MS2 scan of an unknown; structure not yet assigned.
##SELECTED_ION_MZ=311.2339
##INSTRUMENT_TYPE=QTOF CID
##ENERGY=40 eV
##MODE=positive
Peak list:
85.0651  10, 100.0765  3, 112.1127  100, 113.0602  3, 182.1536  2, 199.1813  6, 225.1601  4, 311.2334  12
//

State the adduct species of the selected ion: [M+H]+. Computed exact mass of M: 310.2256. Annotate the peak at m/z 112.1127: C7H14N+. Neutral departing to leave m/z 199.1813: C6H8O2. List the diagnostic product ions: 100.0765 = methylene-morpholinium. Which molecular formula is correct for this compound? C17H30N2O3. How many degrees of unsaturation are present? 4. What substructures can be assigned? amide, tertiary amine, piperidine, morpholine. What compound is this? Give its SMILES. O=C(C1CCCOC1)N1CCC(CCN2CCOCC2)CC1.
